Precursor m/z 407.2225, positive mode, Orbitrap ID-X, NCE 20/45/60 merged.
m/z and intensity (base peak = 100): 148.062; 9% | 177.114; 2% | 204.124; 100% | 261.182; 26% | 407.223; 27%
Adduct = [M+H]+
Neutral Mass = 406.2151
Formula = C19H30N6O2S
Rdbe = 8
Groups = sulfonamide
Smiles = CN(C1CN(c2ccc3nnc(C(C)(C)C)n3n2)C1)S(=O)(=O)C1CCCCC1
